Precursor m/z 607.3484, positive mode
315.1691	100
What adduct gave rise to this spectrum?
[2M+Na]+
What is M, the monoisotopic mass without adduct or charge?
292.1787
Composition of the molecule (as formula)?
C16H24N2O3
MS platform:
Bruker timsTOF Pro 2
Which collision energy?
40 eV
Collision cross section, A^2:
251.6
